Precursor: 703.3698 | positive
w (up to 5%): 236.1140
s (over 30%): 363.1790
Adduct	[2M+Na]+
Formula	C19H24N4O2
Instrument	Bruker timsTOF Pro 2
Collision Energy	stepped 20/40/60 eV
Ccs	268.7
